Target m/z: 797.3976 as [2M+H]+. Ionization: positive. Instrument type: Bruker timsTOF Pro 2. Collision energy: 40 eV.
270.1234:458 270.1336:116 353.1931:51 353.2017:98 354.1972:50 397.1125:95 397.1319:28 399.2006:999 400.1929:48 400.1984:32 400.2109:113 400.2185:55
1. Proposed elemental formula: C21H26N4O4
2. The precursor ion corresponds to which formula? C42H53N8O8+
3. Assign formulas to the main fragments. 270.1234 C15H16N3O2+
4. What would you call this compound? 1-{3-[3-methyl-1-(propan-2-yl)-1H-pyrazole-4-amido]benzoyl}piperidine-2-carboxylic acid
5. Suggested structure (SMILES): Cc1nn(C(C)C)cc1C(=O)Nc1cccc(C(=O)N2CCCCC2C(=O)O)c1
